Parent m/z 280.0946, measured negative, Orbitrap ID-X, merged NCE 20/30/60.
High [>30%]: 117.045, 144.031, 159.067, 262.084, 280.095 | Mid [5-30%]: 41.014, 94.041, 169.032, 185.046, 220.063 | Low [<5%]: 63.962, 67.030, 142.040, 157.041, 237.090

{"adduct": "[M-H]-", "neutral_losses": "H2O (water) to 262.084; CHNO (isocyanic acid) to 237.090", "formula": "C13H11N7O", "smiles": "Nc1nccnc1C(=O)Nc1ccccc1-c1ncn[nH]1"}
